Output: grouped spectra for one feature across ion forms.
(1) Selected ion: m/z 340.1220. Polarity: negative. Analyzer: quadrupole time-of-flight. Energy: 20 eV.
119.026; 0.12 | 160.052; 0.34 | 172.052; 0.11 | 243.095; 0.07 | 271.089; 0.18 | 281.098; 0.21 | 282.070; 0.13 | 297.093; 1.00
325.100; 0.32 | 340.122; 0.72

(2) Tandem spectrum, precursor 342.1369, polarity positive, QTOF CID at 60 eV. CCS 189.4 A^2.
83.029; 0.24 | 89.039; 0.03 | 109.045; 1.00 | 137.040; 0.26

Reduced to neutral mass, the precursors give 341.1293 from 340.1220 as [M-H]-; 341.1296 from 342.1369 as [M+H]+.
FORMULA: C17H16FN5O2
FRAGMENTS: from the [M-H]- precursor, 325.100 C16H12FN5O2-, 160.052 C8H6N3O-
SMILES: C(=O)(Nc1ccc(OC)c(-n2nnnc2C)c1)c1ccc(C)c(F)c1
